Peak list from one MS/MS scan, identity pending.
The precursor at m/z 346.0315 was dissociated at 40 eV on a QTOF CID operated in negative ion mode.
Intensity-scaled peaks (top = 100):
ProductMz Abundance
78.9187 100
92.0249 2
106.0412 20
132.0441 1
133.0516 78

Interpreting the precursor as [M-H]- gives M = 346.0315 + 1.0073, i.e. 347.0388 Da.
Allowing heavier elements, C14H14BrN5O fits at +1.7 ppm (RDBE 10).
Explained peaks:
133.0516 C6H5N4-, loss of C8H8BrNO
78.9187 Br-, loss of C14H13N5O; bromide
Assign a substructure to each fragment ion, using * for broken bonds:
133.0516 *c1ccc2nnc(C)n2n1
Output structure COc1ccc(Br)cc1CNc1ccc2nnc(C)n2n1, formula C14H14BrN5O.
